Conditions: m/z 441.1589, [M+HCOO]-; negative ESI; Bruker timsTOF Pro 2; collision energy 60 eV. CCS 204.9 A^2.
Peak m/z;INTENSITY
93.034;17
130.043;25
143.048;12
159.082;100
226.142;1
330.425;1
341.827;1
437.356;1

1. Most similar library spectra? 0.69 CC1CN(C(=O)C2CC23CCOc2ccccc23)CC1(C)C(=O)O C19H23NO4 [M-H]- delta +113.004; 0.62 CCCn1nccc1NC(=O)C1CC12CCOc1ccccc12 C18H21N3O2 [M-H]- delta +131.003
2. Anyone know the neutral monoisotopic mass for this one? 396.1605
3. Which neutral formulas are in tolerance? C23H25ClN2O2 (+0.6 ppm), C13H23ClF2N8O2 (+1.6 ppm), C11H25FN10OS2 (-7.9 ppm), C18H23ClF2N6 (-8.5 ppm); 122 CHNOPSFCl formulas within 10 ppm
4. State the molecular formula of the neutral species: C23H25ClN2O2
5. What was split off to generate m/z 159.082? C13H15ClN2O3
6. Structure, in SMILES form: O=C(NCC1CCN(c2ccccc2Cl)C1)C1CC12CCOc1ccccc12
